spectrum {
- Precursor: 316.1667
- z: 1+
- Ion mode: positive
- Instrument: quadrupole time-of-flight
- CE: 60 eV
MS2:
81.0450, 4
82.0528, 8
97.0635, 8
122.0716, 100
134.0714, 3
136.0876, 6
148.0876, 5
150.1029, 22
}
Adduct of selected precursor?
[M+H]+
State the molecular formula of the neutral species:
C17H21N3O3
What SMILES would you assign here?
COC(=O)C1CCc2nnc(COc3ccc(C)cc3)n2CC1
